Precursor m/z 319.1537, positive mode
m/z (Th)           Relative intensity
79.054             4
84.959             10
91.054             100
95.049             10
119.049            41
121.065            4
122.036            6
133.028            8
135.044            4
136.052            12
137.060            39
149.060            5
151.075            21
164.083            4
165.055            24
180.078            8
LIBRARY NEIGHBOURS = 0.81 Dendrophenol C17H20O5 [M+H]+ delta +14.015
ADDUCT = [M+H]+
NEUTRAL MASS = 318.1467
FORMULA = C18H22O5
PRECURSOR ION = C18H23O5+
DIAGNOSTIC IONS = 91.054 = benzyl/tropylium
CLASS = Stilbenes
SMILES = COc1ccc(CCc2cc(OC)c(OC)c(OC)c2)cc1O
NAME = Erianin
MAIN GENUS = Dendrobium
INSTRUMENT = Orbitrap ID-X
COLLISION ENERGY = NCE 60%
